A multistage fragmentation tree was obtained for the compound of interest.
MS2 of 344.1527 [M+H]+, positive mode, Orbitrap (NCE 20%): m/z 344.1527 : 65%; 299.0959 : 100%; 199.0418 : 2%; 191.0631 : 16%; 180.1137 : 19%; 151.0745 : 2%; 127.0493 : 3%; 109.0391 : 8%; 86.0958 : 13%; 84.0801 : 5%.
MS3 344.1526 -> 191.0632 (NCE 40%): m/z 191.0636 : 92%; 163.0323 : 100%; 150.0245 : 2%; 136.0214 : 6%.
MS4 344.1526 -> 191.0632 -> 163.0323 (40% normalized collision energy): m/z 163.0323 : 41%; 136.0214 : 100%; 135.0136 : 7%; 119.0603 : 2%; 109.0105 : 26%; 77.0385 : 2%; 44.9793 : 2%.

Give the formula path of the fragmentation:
C17H22N5OS+ -(C7H11N3O)-> C10H11N2S+ -(C2H4)-> C8H7N2S+
Question: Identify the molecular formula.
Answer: C17H21N5OS
Question: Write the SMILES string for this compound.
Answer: CN(C)CCCN(C(=O)c1ccn(C)n1)c1nc2ccccc2s1
